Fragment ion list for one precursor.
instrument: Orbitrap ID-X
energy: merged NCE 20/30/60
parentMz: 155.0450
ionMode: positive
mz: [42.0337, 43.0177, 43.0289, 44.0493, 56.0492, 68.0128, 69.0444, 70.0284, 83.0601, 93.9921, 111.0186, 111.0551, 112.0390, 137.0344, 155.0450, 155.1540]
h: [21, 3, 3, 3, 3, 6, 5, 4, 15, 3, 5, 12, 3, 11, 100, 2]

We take [M+H]+, so the intact neutral weighs 155.0450 - 1.0073 = 154.0377 Da.
For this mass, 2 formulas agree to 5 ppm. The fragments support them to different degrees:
C4H8F2N2S +0.6 ppm, 52%
C6H6N2O3 -0.8 ppm, 100%
Alternative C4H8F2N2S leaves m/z 111.0551 unexplained; C6H6N2O3 annotates it as C5H7N2O+.
The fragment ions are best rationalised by C6H6N2O3 (delta -0.8 ppm, RDBE 5).
Interpretation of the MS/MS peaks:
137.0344 C6H5N2O2+, loss of water (H2O)
111.0551 C5H7N2O+, loss of carbon dioxide (CO2)
111.0186 C4H3N2O2+, loss of C2H4O
83.0601 C4H7N2+, loss of C2O3
69.0444 C3H5N2+, loss of C3H2O3
Proposed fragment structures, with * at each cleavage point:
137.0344 *C(=O)c1cnn2c1OCC2
111.0551 *c1cnn2c1OCC2
111.0186 *c1c(C(=O)O)cnn1*
Compound: O=C(O)c1cnn2c1OCC2; Formula: C6H6N2O3
